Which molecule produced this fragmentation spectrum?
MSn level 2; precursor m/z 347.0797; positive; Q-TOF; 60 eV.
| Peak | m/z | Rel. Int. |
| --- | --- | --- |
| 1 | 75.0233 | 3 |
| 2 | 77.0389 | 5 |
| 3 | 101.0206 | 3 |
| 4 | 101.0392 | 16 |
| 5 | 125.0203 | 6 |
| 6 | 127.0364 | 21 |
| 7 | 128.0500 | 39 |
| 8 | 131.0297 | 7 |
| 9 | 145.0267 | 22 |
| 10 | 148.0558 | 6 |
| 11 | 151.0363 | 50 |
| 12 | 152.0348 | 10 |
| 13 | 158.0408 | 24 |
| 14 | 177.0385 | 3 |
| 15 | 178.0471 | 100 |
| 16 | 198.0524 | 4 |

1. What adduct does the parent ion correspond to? [M+H]+
2. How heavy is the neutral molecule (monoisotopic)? 346.0711
3. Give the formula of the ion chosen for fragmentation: C13H14F3N4O2S+
4. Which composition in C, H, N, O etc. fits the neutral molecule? C13H13F3N4O2S
5. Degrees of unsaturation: 8
6. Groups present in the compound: sulfonamide; benzene ring; trifluoromethyl
7. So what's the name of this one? N-({1-[2-(trifluoromethyl)phenyl]-1H-1,2,3-triazol-4-yl}methyl)cyclopropanesulfonamide
8. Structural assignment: O=S(=O)(NCc1cn(-c2ccccc2C(F)(F)F)nn1)C1CC1
